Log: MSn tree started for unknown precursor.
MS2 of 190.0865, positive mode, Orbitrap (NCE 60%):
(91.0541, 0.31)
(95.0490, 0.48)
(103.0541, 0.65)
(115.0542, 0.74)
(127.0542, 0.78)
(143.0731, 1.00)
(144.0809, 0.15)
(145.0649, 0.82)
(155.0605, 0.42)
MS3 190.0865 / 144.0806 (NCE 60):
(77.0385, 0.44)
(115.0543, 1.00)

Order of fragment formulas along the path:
C11H12NO2+, minus CH2O2 gives C10H10N+
ADDUCT: [M+H]+
FORMULA: C11H11NO2
SMILES: C#Cc1ccc(CC(N)C(=O)O)cc1
